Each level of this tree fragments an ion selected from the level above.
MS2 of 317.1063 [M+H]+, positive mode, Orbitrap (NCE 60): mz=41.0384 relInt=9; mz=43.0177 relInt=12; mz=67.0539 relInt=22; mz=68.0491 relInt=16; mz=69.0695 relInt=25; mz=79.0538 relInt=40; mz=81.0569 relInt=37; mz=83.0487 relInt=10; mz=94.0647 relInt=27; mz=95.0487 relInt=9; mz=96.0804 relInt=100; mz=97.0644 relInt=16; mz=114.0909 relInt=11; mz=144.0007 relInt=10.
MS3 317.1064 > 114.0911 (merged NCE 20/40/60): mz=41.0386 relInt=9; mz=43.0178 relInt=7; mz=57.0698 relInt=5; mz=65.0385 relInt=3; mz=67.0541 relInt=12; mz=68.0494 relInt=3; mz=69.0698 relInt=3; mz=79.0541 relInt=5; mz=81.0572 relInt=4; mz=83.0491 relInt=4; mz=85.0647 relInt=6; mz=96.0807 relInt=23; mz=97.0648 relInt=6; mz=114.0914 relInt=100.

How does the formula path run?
C14H19ClFN2O3+ -(C8H7ClFNO2)-> C6H12NO+
1. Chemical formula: C14H18ClFN2O3
2. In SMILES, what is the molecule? C1CC(CO)(OC)CCN1C(=O)Nc1cccc(F)c1Cl
